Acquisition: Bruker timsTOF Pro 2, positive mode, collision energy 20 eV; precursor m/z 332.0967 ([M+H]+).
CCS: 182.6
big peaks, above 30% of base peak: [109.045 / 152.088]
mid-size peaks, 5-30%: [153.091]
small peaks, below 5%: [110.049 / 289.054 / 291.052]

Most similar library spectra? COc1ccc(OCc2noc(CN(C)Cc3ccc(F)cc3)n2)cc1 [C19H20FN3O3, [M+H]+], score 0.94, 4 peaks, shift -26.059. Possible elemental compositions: C17H15ClFN3O (+2.0 ppm), C10H17N7O2S2 (+2.7 ppm), C11H18N5O3PS (+7.9 ppm), C10H20ClFN3O4P (+9.1 ppm), C15H17N5S2 (-9.4 ppm); 64 CHNOPSFCl formulas within 10 ppm. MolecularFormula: C17H15ClFN3O. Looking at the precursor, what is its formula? C17H16ClFN3O+. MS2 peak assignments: 152.088 C9H11FN+, 109.045 C7H6F+. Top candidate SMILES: CN(Cc1ccc(F)cc1)Cc1nnc(-c2ccc(Cl)cc2)o1.
